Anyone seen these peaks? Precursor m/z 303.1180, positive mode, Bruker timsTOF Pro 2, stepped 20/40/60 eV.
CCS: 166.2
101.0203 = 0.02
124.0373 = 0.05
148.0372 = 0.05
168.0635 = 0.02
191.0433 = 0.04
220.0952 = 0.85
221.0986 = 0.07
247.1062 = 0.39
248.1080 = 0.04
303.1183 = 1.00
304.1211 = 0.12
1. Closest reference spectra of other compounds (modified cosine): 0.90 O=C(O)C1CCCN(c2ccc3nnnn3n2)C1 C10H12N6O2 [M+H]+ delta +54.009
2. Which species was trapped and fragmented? [M+H]+
3. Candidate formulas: C11H13F3N6O (+1.4 ppm), C13H19FN2O3S (+2.3 ppm), C12H24ClFO3S (-3.8 ppm), C10H23FN2O3S2 (-8.9 ppm); 48 CHNOPSFCl formulas within 10 ppm
4. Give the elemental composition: C11H13F3N6O
5. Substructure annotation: morpholine; trifluoromethyl
6. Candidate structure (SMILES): CC1(C)CN(c2ccc3nnnn3n2)CC(C(F)(F)F)O1
